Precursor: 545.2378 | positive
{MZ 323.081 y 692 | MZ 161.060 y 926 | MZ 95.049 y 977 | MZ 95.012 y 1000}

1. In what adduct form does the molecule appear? [M+H]+
2. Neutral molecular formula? C29H36O10
3. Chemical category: Steroids and steroid derivatives / Steroid lactones
4. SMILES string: COC(=O)C=CC12COC(C)(C)C1C(O)C(OC(C)=O)C1(C)C2CCC2(C)C(c3ccoc3)OC(=O)C3OC321
5. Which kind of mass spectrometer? Orbitrap ID-X
6. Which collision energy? NCE 20/30/60 merged
